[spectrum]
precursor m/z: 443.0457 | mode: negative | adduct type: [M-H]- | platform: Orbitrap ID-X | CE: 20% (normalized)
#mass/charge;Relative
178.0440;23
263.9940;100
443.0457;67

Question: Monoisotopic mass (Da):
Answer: 444.0538
Question: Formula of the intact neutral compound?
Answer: C17H15F3N4O3S2
Question: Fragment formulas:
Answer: 178.0440 C8H8N3S-
Question: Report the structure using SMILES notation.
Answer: Cc1nnc2sc(C(=O)NCc3ccc(S(=O)(=O)C(F)(F)F)cc3)c(N)c2c1C
